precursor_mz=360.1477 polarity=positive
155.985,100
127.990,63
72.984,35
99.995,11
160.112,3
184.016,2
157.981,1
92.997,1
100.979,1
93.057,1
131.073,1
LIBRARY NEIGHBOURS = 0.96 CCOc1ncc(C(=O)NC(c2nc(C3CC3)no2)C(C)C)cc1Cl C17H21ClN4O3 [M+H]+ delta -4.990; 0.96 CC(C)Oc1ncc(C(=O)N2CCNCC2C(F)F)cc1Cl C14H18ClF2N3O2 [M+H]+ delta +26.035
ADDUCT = [M+H]+
FORMULA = C19H22ClN3O2
SMILES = CCOc1ncc(C(=O)N2CCC(Cc3ccccn3)CC2)cc1Cl
INSTRUMENT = Bruker timsTOF Pro 2
COLLISION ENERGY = 60 eV
CCS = 189.4
